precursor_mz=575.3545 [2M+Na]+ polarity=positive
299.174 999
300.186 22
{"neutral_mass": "276.1838", "formula": "C16H24N2O2", "instrument": "Bruker timsTOF Pro 2", "collision_energy": "60 eV", "ccs": "255.1"}
